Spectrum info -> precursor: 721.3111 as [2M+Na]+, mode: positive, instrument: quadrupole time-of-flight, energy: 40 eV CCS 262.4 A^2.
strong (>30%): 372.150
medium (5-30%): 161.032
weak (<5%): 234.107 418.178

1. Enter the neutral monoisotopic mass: 349.1602
2. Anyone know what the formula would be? C18H21F2N3O2
3. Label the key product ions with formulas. 161.032 C6H6N2NaO2+
4. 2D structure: Cc1cc(CNC(=O)N(Cc2cc(F)ccc2F)C2CCCC2)no1
5. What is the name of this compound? 1-cyclopentyl-1-[(2,5-difluorophenyl)methyl]-3-[(5-methyl-1,2-oxazol-3-yl)methyl]urea
